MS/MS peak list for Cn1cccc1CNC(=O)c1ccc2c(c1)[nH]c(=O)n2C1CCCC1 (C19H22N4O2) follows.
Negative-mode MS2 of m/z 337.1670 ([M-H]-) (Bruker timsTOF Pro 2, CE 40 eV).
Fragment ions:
269.1049, 100
132.0333, 27
337.1688, 26
133.0407, 23
268.0962, 21
200.0955, 12
309.1740, 9
173.1088, 4
176.0467, 3
175.0384, 3
172.0989, 3
